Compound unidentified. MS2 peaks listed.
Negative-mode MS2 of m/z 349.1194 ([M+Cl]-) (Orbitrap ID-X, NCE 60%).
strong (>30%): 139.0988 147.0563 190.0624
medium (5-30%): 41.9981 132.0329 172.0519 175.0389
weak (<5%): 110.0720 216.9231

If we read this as [M+Cl]-, the neutral should be 349.1194 - 34.9694 = 314.1500 Da.
Against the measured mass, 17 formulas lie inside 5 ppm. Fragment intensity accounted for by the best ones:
C10H21F3N6S -0.2 ppm, 89%
C15H18N6O2 +2.8 ppm, 99%
C12H22ClF3N4 +4.7 ppm, 66%
In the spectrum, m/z 41.9981 is attributed to CNO- from C15H18N6O2, which C10H21F3N6S cannot reproduce.
Looks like C15H18N6O2 is the answer: fragments fit, +2.8 ppm, RDBE 10.
Fragments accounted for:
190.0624 C9H8N3O2-, loss of C6H10ClN3
172.0519 C9H6N3O-, loss of C6H12ClN3O
147.0563 C8H7N2O-, loss of C7H11ClN4O
139.0988 C6H11N4-, loss of C9H7ClN2O2
41.9981 CNO-, loss of C14H18ClN5O; cyanate
Candidate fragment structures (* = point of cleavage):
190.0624 *NC(=O)c1ccc2[nH]c(=O)n(C)c2c1
147.0563 *c1ccc2[nH]c(=O)n(C)c2c1
139.0988 *NCc1nc(C(C)C)n[nH]1
Formula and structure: C15H18N6O2; CC(C)c1n[nH]c(CNC(=O)c2ccc3[nH]c(=O)n(C)c3c2)n1
